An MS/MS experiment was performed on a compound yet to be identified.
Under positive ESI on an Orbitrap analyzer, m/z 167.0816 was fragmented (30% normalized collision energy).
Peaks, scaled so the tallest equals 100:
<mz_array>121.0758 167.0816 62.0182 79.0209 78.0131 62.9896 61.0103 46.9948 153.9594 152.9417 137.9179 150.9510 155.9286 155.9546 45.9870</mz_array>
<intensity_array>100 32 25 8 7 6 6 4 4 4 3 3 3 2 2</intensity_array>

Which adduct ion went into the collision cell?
[M+H]+
exact_mass_neutral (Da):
166.0742
Parent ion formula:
C8H11N2O2+
Precursor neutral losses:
CH2O2 (formic acid (or H2O + CO)) to 121.0758
Chemical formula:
C8H10N2O2
Structural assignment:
O=C(O)C1CCCn2ccnc21
